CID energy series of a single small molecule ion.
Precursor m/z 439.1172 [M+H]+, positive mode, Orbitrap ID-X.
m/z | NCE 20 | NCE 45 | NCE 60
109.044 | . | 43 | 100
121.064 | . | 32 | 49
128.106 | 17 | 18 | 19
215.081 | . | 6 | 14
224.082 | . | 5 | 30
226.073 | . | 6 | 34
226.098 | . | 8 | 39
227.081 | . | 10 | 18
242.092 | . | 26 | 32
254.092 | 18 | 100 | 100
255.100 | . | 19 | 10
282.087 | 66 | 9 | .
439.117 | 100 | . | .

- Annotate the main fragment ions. 282.087 C15H12N3O3+, 254.092 C14H12N3O2+, 242.092 C13H12N3O2+, 226.098 C13H12N3O+, 224.082 C13H10N3O+
- Molecular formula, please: C22H19ClN4O4
- 2D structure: COc1ccc(-c2cc3c(=O)n(CC(=O)Nc4cc(Cl)ccc4OC)ccn3n2)cc1
